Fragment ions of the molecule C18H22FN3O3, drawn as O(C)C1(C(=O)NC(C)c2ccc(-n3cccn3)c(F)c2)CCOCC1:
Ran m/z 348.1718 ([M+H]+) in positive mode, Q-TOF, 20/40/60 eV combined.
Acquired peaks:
(98.060 m/z, 77)(C5H8NO+) (115.055 m/z, 52) (135.061 m/z, 29) (142.065 m/z, 50) (148.056 m/z, 35)(C9H7FN+) (162.071 m/z, 69)(C10H9FN+) (168.069 m/z, 20) (169.077 m/z, 32) (174.060 m/z, 26)(C10H7FN2+) (189.083 m/z, 1000)(C11H10FN2+) (286.136 m/z, 38)(C16H17FN3O+) (316.147 m/z, 29)(C17H19FN3O2+) (348.172 m/z, 57)(C18H23FN3O3+)
